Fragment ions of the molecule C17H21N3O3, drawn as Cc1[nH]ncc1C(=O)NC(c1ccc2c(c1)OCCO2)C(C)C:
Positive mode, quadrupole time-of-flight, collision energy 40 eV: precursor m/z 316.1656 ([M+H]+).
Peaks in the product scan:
dominant (> 30 %)	149.060 [C9H9O2+]
intermediate (5–30 %)	191.108 [C12H15O2+] / 109.040 [C5H5N2O+] / 83.061 [C4H7N2+] / 126.067 [C5H8N3O+] / 163.076 [C10H11O2+]
minor (≤ 5 %)	136.053 / 137.061 [C8H9O2+]
CCS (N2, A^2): 187.6
